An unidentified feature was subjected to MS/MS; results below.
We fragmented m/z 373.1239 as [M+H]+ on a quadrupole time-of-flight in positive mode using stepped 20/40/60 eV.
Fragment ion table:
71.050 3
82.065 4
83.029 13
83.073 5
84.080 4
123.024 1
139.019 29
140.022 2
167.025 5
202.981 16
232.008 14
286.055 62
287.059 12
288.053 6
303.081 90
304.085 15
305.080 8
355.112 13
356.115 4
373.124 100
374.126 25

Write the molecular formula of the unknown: C16H21FN2O5S
Proposed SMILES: CC(C)C(=O)NC1CCCN(S(=O)(=O)c2cc(F)cc(C(=O)O)c2)C1
